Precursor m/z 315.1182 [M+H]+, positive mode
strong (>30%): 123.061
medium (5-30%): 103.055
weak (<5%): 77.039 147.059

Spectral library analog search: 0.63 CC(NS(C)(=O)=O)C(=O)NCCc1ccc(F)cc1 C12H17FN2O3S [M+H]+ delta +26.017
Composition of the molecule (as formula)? C14H19FN2O3S
Annotated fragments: 123.061 C8H8F+, 77.039 C6H5+
Identify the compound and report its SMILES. CCC1C(=O)NCCN1S(=O)(=O)Cc1ccc(C)cc1F
Which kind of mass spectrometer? Bruker timsTOF Pro 2
CE: 40 eV
CCS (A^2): 166.8
